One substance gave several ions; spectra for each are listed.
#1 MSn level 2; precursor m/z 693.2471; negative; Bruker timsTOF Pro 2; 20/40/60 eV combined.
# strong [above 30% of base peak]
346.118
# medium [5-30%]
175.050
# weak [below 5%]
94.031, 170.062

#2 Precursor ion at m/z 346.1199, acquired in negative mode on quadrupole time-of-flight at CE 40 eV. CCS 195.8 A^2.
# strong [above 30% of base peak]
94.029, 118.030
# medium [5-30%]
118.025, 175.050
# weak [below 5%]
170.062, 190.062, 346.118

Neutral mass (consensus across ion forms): 347.1272 from 693.2471 as [2M-H]-, 347.1272 from 346.1199 as [M-H]-
Elemental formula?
C20H17N3O3
Which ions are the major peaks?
from the [2M-H]- precursor, 346.118 C20H16N3O3-, 175.050 C9H7N2O2-
SMILES:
CNC(=O)c1cccc(NC(=O)c2cccc(Oc3ccncc3)c2)c1
Name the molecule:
N-methyl-3-[3-(pyridin-4-yloxy)benzamido]benzamide
